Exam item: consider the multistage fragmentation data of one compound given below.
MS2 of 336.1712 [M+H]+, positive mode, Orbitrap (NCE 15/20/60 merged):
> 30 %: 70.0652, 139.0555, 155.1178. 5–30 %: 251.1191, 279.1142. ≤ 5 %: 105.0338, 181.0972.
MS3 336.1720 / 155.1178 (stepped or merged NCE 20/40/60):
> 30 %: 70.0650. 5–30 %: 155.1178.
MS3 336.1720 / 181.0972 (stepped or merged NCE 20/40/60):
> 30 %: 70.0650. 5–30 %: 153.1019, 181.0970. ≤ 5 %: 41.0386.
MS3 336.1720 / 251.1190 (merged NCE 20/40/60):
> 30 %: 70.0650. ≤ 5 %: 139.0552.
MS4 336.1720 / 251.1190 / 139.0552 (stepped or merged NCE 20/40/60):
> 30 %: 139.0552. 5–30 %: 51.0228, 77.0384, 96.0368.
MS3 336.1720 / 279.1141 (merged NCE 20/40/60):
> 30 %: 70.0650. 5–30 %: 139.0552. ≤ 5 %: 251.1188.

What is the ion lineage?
C17H23FN3O3+, minus C9H8FNO2 gives C8H15N2O+
C17H23FN3O3+, minus C8H10FNO gives C9H13N2O2+
C17H23FN3O3+, minus C4H7NO gives C13H16FN2O2+, minus C5H8N2O gives C8H8FO+
C17H23FN3O3+, minus C3H7N gives C14H16FN2O3+
1. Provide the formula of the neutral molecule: C17H22FN3O3
2. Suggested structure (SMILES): c1(F)cc(CNC(=O)N2CCCC2C(=O)NC2CC2)ccc1OC
